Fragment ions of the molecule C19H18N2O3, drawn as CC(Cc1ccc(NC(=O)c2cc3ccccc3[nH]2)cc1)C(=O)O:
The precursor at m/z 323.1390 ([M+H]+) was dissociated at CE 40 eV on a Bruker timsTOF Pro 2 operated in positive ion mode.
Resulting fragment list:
Tall (> 30 %):
106.066,118.066,144.045
Medium (5–30 %):
132.081,134.097,116.050,91.055,122.060,89.039
Short (≤ 5 %):
132.045,117.070,107.050
Collision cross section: 175.5
